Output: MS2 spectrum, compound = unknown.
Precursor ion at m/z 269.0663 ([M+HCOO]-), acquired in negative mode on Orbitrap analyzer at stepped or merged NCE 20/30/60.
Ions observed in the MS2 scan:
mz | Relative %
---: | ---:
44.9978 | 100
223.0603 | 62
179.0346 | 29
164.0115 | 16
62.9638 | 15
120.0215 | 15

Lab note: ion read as [M+HCOO]-, so M = 269.0663 - 44.9982 = 224.0681 Da.
Mass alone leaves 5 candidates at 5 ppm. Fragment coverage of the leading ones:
C11H12O5 -1.7 ppm, 94%
C7H8F4N4 -1.8 ppm, 75%
C6H13ClN4O3 +2.1 ppm, 94%
Result: C11H12O5 (-1.7 ppm, RDBE 6). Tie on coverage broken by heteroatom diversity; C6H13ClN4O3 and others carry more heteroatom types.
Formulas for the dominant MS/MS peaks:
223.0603 C11H11O5-, loss of formic acid from the adduct (CH2O2)
179.0346 C9H7O4-, loss of C3H6O3
164.0115 C8H4O4-, loss of C4H9O3
120.0215 C7H4O2-, loss of C5H9O5
44.9978 CHO2-, loss of C11H12O5
Putative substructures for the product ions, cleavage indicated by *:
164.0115 *OC(=O)c1c(*)cc(OC)cc1O
120.0215 *c1cc(OC)cc(O)c1*
The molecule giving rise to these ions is COc1cc(O)c2c(c1)C(O)C(C)OC2=O (C11H12O5).
Heads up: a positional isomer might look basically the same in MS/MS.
